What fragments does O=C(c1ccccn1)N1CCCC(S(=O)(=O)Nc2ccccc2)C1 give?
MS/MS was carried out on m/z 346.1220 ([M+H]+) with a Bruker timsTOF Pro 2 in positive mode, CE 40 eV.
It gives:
78.0349|100% "C5H4N+" / 80.0503|3% "C5H6N+" / 93.0584|9% "C6H7N+" / 96.0458|3% "C5H6NO+" / 106.0299|75% "C6H4NO+" / 110.0611|6% "C6H8NO+" / 135.0565|18% "C7H7N2O+" / 189.1033|44% "C11H13N2O+"
Collision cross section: 175.2
